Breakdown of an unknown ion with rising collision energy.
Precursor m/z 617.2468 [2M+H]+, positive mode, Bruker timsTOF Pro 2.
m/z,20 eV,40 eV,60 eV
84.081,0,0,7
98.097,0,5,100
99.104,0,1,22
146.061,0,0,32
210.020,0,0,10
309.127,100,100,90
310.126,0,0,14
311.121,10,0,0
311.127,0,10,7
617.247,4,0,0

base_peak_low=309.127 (C15H21N2O3S+); base_peak_high=98.097 (C6H12N+)
Fragment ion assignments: 309.127 C15H21N2O3S+; 146.061 C9H8NO+; 99.104 C6H13N+; 98.097 C6H12N+
Candidate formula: C15H20N2O3S
SMILES: CC1CCN(S(=O)(=O)c2ccc3c(c2)C(=O)NCC3)CC1
